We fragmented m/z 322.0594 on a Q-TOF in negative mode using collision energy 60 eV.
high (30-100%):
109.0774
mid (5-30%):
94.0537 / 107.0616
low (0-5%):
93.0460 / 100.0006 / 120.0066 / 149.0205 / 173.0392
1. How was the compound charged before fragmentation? [M-H]-
2. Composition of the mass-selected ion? C10H11F3N5O2S-
3. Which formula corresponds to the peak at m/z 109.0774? C6H9N2-
4. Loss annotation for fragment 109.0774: C4H2F3N3O2S
5. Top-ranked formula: C10H12F3N5O2S
6. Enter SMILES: Cc1nn(C)c(C)c1S(=O)(=O)Nc1cc(C(F)(F)F)n[nH]1
